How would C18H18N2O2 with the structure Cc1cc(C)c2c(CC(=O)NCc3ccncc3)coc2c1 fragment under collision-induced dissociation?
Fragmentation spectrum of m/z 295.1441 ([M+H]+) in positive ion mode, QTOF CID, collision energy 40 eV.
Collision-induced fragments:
strong (>30%): 135.0559 [C7H7N2O+]
medium (5-30%): 93.0577 [C6H7N+] 159.0813 [C11H11O+] 107.0608 [C6H7N2+] 80.0500 [C5H6N+] 133.1014 [C10H13+]
weak (<5%): 92.0498 [C6H6N+] 161.0962 [C11H13O+] 131.0860 [C10H11+] 109.0765 [C6H9N2+]
Collision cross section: 171.8
